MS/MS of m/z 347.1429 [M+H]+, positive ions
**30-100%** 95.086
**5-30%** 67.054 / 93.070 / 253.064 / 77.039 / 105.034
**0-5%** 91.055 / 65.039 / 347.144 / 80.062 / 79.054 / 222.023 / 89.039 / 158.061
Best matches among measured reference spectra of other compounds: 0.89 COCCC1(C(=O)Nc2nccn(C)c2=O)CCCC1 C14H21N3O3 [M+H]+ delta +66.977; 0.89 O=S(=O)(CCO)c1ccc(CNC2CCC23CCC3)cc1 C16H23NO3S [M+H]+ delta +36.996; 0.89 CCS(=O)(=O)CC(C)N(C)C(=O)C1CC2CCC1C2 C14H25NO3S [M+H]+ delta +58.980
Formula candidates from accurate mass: C11H22N8OS2 (-0.5 ppm), C18H22N2O3S (+1.5 ppm), C12H23N6O2PS (+4.5 ppm); 78 CHNOPSFCl formulas within 10 ppm
State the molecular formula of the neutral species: C18H22N2O3S
What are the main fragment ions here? 253.064 C11H13N2O3S+, 95.086 C7H11+, 93.070 C7H9+, 91.055 C7H7+, 77.039 C6H5+, 67.054 C5H7+, 65.039 C5H5+
Structurally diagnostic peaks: 77.039 = phenyl
Annotated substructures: sulfonamide; benzene ring
Compound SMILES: CN(C(C1CC1)C1CC1)S(=O)(=O)c1nc(C)oc1-c1ccccc1
Instrument: Bruker timsTOF Pro 2
Energy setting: stepped 20/40/60 eV
Collision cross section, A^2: 177.2
